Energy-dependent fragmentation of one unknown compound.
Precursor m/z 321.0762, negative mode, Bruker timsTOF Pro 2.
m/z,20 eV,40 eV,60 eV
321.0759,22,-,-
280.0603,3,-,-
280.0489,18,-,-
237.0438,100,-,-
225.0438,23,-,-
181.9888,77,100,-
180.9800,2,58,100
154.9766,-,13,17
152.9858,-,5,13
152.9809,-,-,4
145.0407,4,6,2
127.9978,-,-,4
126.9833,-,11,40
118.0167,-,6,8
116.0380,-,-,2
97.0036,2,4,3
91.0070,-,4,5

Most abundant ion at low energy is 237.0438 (C11H10ClN2O2-); at high energy it is 180.9800 (C7H2ClN2O2-).
{"adduct": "[M-H]-", "fragments": "280.0489 C12H11ClN3O3-; 237.0438 C11H10ClN2O2-; 225.0438 C10H10ClN2O2-; 181.9888 C7H3ClN2O2-; 180.9800 C7H2ClN2O2-; 152.9858 C6H2ClN2O-", "formula": "C14H15ClN4O3", "smiles": "Cc1noc(CNC(=O)c2cnc(OCC3CC3)c(Cl)c2)n1"}
